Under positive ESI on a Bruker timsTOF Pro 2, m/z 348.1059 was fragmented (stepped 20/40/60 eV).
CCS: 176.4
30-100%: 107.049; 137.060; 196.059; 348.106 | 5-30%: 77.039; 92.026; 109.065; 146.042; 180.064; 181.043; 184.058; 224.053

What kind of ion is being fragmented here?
[M+H]+
Suggest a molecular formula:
C15H16F3NO5
2D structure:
COc1cccc(OCC(=O)N2CCC(C(=O)O)(C(F)(F)F)C2)c1
